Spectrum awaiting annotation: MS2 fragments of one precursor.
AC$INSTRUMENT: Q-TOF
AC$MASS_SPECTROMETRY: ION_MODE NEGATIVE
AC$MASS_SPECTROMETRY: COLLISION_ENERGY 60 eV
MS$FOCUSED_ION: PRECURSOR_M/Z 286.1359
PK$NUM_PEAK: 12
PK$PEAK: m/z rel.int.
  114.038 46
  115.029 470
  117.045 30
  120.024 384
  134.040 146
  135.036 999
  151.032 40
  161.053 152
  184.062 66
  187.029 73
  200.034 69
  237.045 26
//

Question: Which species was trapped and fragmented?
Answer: [M-H]-
Question: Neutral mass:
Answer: 287.1434
Question: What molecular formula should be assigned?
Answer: C16H18FN3O
Question: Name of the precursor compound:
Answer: 1-(2-cyano-3-fluorophenyl)-octahydro-1H-indole-2-carboxamide
Question: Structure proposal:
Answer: N#Cc1c(F)cccc1N1C(C(N)=O)CC2CCCCC21
